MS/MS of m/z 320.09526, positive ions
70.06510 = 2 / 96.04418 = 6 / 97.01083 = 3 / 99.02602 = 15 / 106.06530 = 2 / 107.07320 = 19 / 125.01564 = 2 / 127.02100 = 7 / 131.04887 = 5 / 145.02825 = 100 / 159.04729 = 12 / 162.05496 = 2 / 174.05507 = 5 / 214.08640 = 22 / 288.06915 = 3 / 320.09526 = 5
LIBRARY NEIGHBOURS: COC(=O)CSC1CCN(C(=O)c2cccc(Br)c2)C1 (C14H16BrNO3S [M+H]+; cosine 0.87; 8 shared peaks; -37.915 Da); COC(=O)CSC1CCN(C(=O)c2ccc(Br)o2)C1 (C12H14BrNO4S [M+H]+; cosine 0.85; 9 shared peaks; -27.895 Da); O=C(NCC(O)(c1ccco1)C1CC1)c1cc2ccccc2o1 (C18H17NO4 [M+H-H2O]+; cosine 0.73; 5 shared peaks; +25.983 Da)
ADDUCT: [M+H]+
FORMULA: C16H17NO4S
FRAGMENTS: 214.08640 C13H12NO2+; 174.05507 C10H8NO2+; 159.04729 C7H11O2S+; 145.02825 C9H5O2+; 127.02100 C6H7OS+; 99.02602 C5H7S+; 96.04418 C5H6NO+
GROUPS: ester, amide, methoxy, thioether, benzene ring, pyrrolidine, furan
SMILES: COC(=O)CSC1CCN(C(=O)c2cc3ccccc3o2)C1
INSTRUMENT: Orbitrap ID-X
COLLISION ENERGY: NCE 30%
